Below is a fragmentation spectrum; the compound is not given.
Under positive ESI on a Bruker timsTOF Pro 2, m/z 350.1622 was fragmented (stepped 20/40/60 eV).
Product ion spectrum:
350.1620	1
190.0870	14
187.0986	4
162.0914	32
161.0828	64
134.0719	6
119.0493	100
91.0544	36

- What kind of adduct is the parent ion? [M+H]+
- How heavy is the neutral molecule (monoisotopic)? 349.1539
- Best-matching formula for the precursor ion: C19H20N5O2+
- Propose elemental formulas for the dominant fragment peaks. 190.0870 C11H12NO2+; 187.0986 C10H11N4+; 162.0914 C10H12NO+; 161.0828 C8H9N4+; 119.0493 C8H7O+; 91.0544 C7H7+
- What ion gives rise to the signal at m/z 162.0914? C10H12NO+
- How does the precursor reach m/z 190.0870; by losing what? C8H8N4
- Deduce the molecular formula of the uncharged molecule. C19H19N5O2
- IHD? 13
- Substructures: amide, benzene ring
- Putative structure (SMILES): c1(-c2ccc(NC(=O)C(C)NC(=O)c3cccc(C)c3)cc2)nnc[nH]1
